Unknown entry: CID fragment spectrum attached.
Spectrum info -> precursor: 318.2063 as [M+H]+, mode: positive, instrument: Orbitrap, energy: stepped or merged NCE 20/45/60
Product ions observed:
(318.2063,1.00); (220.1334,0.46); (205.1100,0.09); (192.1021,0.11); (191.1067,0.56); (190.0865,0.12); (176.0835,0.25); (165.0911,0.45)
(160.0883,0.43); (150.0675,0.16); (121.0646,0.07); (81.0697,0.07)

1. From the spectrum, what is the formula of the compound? C19H27NO3
2. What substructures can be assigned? ketone; methoxy; tertiary amine; benzene ring
3. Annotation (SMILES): COc1cc2c(cc1OC)C1CC(=O)C(CC(C)C)CN1CC2
